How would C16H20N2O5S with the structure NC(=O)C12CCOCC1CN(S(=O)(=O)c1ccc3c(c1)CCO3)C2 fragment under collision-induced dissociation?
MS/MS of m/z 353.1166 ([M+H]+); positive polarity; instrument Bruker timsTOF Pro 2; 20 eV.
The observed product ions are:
INTENSE, 30-100% | 308.096
MODERATE, 5-30% | 153.103 183.011 278.085 310.093 336.091 353.117
FAINT, 0-5% | 124.076 185.130
